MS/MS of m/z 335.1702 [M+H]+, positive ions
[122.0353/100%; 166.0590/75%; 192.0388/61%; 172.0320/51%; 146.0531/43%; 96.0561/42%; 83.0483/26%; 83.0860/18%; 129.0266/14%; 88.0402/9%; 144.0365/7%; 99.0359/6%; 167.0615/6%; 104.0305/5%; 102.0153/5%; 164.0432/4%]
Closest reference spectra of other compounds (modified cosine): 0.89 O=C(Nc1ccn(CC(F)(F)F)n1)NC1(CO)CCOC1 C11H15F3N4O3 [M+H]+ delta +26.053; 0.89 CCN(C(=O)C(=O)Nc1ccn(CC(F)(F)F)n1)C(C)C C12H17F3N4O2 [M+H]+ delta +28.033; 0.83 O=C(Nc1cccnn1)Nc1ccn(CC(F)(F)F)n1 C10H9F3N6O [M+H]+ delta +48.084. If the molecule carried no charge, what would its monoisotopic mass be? 334.1617. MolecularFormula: C14H21F3N4O2. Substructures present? alcohol; urea; pyrazole; trifluoromethyl. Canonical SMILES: O=C(Nc1ccn(CC(F)(F)F)n1)N(CCO)C1CCCCC1. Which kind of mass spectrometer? Bruker timsTOF Pro 2. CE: 60 eV.
